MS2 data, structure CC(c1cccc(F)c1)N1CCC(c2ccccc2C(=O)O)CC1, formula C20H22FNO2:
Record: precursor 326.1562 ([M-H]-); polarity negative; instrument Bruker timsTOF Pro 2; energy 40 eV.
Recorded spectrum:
# s [above 30% of base peak]
95.0308 [C6H4F-] 121.0462 [C8H6F-] 123.0618 [C8H8F-]
# m [5-30%]
101.0397 [C8H5-] 130.0657 [C9H8N-] 148.0571 [C9H7FN-] 150.0712 [C9H9FN-] 158.0973 [C11H12N-]
CCS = 183.1
